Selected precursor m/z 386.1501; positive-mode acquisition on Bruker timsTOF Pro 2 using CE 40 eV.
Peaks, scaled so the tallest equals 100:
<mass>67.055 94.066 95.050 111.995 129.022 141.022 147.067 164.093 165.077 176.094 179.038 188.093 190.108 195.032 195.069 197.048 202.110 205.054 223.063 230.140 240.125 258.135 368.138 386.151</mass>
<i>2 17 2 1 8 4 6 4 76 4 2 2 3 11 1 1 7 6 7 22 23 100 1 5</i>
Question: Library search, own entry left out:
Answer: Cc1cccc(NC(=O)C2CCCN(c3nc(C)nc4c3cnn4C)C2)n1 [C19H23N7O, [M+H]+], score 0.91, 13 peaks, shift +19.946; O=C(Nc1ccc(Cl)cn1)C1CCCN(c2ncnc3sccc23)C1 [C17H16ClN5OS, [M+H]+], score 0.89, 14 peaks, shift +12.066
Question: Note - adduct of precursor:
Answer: [M+H]+
Question: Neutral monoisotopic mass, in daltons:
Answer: 385.1418
Question: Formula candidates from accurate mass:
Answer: C20H23ClF3NO (+2.1 ppm), C18H20ClN7O (+2.7 ppm), C21H16FN7 (-6.0 ppm), C17H24ClN3O5 (+6.2 ppm); 105 CHNOPSFCl formulas within 10 ppm
Question: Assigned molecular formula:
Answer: C18H20ClN7O
Question: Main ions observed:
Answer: 258.135 C13H16N5O+; 240.125 C13H14N5+; 230.140 C12H16N5+; 223.063 C11H12ClN2O+; 202.110 C10H12N5+; 195.032 C9H8ClN2O+; 129.022 C5H6ClN2+; 94.066 C6H8N+
Question: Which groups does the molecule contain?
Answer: amide, pyridine, piperidine, pyrazole, pyrimidine, aryl chloride
Question: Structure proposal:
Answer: n1c(C)nc(N2CCCC(C(=O)Nc3ccc(Cl)cn3)C2)c2cnn(C)c12
